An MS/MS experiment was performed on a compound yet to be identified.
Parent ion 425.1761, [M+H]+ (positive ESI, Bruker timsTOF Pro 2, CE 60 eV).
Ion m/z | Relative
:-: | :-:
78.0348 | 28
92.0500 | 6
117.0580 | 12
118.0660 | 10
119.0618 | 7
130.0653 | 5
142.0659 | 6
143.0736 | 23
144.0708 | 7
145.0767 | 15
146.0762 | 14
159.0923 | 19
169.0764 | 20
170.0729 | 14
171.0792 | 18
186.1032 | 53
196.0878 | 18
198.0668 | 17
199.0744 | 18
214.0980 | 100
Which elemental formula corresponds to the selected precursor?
C21H25N6O2S+
The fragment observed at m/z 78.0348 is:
C5H4N+
Which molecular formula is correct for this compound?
C21H24N6O2S
rdbe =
13
Suggested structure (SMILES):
CC(C)c1c(C(=O)N2CCCC(C(=O)Nc3nccs3)C2)cnn1-c1ccccn1
